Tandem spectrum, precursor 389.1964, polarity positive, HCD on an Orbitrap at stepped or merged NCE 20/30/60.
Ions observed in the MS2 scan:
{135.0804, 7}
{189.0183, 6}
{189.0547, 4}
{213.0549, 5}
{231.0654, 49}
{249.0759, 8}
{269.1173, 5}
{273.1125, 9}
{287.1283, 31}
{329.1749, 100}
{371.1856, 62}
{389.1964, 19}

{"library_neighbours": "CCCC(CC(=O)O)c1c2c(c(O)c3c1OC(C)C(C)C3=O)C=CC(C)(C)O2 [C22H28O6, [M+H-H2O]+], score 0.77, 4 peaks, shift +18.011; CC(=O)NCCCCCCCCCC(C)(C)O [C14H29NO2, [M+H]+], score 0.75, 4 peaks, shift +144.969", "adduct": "[M+H]+", "formula": "C22H28O6", "fragments": "371.1856 C22H27O5+; 329.1749 C20H25O4+; 287.1283 C17H19O4+; 273.1125 C16H17O4+; 231.0654 C13H11O4+", "class": "1-benzopyrans", "name": "Calolongic acid", "smiles": "CCCC(CC(=O)O)c1c(O)c2c(c3c1OC(C)(C)C=C3)OC(C)C(C)C2=O", "main_family": "Calophyllaceae"}
